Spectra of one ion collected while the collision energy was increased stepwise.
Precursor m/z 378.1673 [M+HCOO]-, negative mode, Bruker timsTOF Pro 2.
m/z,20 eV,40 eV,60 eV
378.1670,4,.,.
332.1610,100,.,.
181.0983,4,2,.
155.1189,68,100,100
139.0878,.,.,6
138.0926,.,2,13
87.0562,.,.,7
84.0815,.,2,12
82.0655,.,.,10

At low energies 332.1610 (C17H22N3O4-) dominates the spectrum; 155.1189 (C8H15N2O-) does so at high energies.
Question: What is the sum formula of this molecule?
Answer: C17H23N3O4
Question: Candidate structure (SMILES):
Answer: CC(NC(=O)NCc1ccc2c(c1)OCO2)C(=O)NC1CCCC1
